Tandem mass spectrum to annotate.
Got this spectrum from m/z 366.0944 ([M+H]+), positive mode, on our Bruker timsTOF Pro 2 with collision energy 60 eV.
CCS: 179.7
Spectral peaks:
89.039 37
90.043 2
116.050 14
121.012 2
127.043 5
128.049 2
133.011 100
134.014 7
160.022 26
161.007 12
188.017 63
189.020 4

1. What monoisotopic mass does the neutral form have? 365.0868
2. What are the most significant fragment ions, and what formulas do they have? 188.017 C10H6NOS+, 160.022 C9H6NS+
3. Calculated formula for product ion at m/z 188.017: C10H6NOS+
4. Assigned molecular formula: C16H19N3O3S2
5. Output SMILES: CCNS(=O)(=O)C1CCN(C(=O)c2ncsc2-c2ccccc2)C1
